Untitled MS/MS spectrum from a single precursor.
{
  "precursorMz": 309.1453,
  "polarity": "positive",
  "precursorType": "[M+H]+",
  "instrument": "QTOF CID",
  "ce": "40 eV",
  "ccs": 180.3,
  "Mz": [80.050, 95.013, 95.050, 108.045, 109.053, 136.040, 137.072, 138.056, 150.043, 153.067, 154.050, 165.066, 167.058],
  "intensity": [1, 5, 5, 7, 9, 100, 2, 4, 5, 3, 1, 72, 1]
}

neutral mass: 308.1372
precursor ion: C15H21N2O5+
fragments: 165.066 C8H9N2O2+, 136.040 C7H6NO2+, 109.053 C6H7NO+
formula: C15H20N2O5
rdbe: 7
groups: carboxylic acid; amide; pyridine
name: 3-[(1-methyl-6-oxo-1,6-dihydropyridin-3-yl)formamido]-2-(oxan-4-yl)propanoic acid
smiles: Cn1cc(C(=O)NCC(C(=O)O)C2CCOCC2)ccc1=O
